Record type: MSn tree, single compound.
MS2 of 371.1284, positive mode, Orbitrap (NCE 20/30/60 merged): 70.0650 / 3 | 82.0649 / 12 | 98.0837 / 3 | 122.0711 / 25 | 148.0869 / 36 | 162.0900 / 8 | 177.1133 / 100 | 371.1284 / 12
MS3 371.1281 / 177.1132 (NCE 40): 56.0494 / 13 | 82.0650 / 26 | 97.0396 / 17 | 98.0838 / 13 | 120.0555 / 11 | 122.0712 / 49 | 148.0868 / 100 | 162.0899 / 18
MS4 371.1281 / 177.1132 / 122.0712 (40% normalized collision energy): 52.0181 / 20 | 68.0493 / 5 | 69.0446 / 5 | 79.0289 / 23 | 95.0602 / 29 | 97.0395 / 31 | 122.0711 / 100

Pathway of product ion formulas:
C17H19N6O2S+, minus C8H6N2O2S gives C9H13N4+, minus C3H5N gives C6H8N3+
Question: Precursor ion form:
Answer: [M+H]+
Question: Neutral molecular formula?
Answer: C17H18N6O2S
Question: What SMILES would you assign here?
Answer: O=C(CN1CCN(c2cnccn2)CC1)Nc1nc(-c2ccco2)cs1
